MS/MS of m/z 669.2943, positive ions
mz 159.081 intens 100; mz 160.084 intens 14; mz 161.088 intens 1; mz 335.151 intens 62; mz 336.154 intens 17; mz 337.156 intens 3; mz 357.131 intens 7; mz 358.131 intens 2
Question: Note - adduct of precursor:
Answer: [2M+H]+
Question: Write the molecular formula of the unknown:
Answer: C19H18N4O2
Question: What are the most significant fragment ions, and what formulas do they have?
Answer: 335.151 C19H19N4O2+, 159.081 C11H11O+
Question: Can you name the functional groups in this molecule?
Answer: amide, benzene ring, pyridine
Question: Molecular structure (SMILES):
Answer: O=C(NCc1nc(-c2ccccn2)no1)c1ccc2c(c1)CCCC2
Question: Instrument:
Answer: Bruker timsTOF Pro 2
Question: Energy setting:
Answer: 40 eV
Question: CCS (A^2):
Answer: 245.0
